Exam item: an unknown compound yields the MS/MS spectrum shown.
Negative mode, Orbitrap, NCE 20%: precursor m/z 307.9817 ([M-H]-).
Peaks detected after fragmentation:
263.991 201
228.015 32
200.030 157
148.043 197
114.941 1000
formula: C10H12ClNO4S2
smiles: O=C(O)c1cc(S(=O)(=O)N2CCCCC2)sc1Cl
